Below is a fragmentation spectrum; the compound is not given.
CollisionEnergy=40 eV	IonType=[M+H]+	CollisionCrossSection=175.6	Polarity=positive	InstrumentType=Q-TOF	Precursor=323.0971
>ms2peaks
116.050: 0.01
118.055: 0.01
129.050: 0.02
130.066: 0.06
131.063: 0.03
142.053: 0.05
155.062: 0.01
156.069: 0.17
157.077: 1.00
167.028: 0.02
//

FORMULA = C17H14N4OS
RDBE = 13
SMILES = Cc1nc2ccccc2nc1Cn1cnc2c(C)csc2c1=O
